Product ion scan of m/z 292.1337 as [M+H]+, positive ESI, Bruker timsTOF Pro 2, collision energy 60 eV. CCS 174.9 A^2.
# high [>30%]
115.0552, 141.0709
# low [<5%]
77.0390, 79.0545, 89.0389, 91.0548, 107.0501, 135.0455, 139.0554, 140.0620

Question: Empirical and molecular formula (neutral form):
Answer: C19H17NO2
Question: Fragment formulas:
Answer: 141.0709 C11H9+, 91.0548 C7H7+, 77.0390 C6H5+
Question: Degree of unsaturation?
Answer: 12
Question: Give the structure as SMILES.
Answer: Cc1ccc(C(=O)NCc2ccc3ccccc3c2)cc1O
